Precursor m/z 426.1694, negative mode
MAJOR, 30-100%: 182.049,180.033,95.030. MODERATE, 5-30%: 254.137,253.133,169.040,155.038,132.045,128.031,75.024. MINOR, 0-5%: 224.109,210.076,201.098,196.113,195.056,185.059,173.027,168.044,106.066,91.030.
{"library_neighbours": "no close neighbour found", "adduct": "[M+HCOO]-", "neutral_mass": "381.1713", "formula": "C19H20FN7O", "precursor_ion": "C20H21FN7O3-", "fragments": "132.045 C8H6NO-; 95.030 C6H4F-; 75.024 C6H3-", "smiles": "O=C(NCC12CCCC1CN(c1ccc3nnnn3n1)C2)c1ccccc1F", "instrument": "Bruker timsTOF Pro 2", "collision_energy": "60 eV", "ccs": "198.7"}
